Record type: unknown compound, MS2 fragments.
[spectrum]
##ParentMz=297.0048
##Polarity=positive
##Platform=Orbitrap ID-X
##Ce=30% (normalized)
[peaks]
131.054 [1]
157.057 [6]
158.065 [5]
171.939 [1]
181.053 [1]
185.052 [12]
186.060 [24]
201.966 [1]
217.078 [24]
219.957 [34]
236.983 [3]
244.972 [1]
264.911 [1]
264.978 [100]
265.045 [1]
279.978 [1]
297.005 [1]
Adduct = [M+H]+
Precursor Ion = C9H12BrF2N2O2+
Neutral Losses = CH4O (methanol) to 264.978; BrH (hydrogen bromide) to 217.078
Formula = C9H11BrF2N2O2
Rdbe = 4
Smiles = COC(=O)c1cc(Br)cn1CC(F)(F)CN
